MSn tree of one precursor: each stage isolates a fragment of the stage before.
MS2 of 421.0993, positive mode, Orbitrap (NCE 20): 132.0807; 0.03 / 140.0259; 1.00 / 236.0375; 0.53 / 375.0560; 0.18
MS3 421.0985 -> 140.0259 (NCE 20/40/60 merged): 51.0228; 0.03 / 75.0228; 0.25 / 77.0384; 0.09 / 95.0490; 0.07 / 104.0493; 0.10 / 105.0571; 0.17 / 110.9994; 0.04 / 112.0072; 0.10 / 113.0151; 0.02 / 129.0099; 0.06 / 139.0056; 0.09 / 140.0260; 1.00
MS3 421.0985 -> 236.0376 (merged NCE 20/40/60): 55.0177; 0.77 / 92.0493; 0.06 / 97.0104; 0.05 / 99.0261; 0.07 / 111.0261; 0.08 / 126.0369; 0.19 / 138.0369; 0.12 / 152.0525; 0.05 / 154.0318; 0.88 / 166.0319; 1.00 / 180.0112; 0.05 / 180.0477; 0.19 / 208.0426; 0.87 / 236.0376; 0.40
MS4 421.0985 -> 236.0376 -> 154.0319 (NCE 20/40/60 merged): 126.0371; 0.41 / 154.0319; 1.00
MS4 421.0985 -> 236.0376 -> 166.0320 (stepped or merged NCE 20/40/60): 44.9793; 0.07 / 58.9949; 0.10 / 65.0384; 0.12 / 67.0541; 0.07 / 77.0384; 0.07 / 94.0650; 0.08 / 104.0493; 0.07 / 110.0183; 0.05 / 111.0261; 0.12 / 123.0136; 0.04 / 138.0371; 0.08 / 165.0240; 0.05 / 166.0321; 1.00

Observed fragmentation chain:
C20H22ClN2O4S+ -(C13H15NO4S)-> C7H7ClN+
C20H22ClN2O4S+ -(C9H12ClNO)-> C11H10NO3S+ -(C4H2O2)-> C7H8NOS+
C20H22ClN2O4S+ -(C9H12ClNO)-> C11H10NO3S+ -(C3H2O2)-> C8H8NOS+
{"adduct": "[M+H]+", "formula": "C20H21ClN2O4S", "smiles": "CCOC(=O)c1c(NC(=O)C2CC(=O)N(c3ccc(Cl)cc3)C2)sc(C)c1C"}
